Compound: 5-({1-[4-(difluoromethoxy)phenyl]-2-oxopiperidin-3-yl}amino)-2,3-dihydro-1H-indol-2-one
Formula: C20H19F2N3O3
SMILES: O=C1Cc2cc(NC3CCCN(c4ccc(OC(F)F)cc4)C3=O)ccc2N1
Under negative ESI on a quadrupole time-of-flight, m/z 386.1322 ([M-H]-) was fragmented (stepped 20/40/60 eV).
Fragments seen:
peak_mz=133.052, y=0.06, assignment=C8H7NO-
peak_mz=145.041, y=0.29, assignment=C8H5N2O-
peak_mz=146.048, y=0.90, assignment=C8H6N2O-
peak_mz=184.059, y=0.24, assignment=C9H8F2NO-
peak_mz=240.085, y=0.06, assignment=C12H12F2NO2-
peak_mz=386.133, y=1.00, assignment=C20H18F2N3O3-
